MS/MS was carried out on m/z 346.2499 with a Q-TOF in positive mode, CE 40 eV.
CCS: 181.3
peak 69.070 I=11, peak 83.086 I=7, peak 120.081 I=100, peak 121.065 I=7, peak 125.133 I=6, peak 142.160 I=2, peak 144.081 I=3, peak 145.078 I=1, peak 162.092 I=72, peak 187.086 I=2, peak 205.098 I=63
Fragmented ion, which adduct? [M+H]+
What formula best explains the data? C20H31N3O2
Determine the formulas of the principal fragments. 205.098 C11H13N2O2+; 162.092 C10H12NO+; 120.081 C8H10N+
Name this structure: N-[4-(2-{[(2,4,4-trimethylcyclohexyl)carbamoyl]amino}ethyl)phenyl]acetamide
Tentative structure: O=C(C)Nc1ccc(CCNC(=O)NC2CCC(C)(C)CC2C)cc1
